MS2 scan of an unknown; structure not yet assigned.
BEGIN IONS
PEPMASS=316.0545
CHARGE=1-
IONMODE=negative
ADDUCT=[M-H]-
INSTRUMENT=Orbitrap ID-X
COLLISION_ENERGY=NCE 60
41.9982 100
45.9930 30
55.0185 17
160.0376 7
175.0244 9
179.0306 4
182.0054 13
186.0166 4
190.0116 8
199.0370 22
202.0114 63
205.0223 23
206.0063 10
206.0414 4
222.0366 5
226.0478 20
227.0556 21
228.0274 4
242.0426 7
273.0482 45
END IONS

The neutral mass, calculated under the [M-H]- assumption, is 316.0545 + 1.0073 = 317.0618 Da.
The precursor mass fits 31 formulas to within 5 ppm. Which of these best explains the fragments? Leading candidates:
C8H15ClF2N5O2P -0.7 ppm, 74%
C10H7N9O4 -1.0 ppm, 78%
C12H10F3N3O4 -1.8 ppm, 100%
C8H16ClN3O8 -2.6 ppm, 96%
C11H13F5NO2P +4.3 ppm, 68%
best_formula=C12H10F3N3O4 ppm_error=-1.8 rdbe=8
Consistent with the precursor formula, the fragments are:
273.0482 C11H8F3N2O3-, loss of isocyanic acid (CHNO)
242.0426 C11H7F3NO2-, loss of CH2N2O2
227.0556 C11H8F3NO-, loss of CHN2O3
226.0478 C11H7F3NO-, loss of CH2N2O3
190.0116 C7H3F3NO2-, loss of C5H6N2O2
160.0376 C7H5F3N-, loss of C5H4N2O4
55.0185 C3H3O-, loss of C9H6F3N3O3
45.9930 NO2-, loss of C12H9F3N2O2
41.9982 CNO-, loss of C11H9F3N2O3; cyanate
We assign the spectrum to nilutamide, formula C12H10F3N3O4, SMILES CC1(C)NC(=O)N(c2ccc([N+](=O)[O-])c(C(F)(F)F)c2)C1=O.
What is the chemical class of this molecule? Imidazolidines
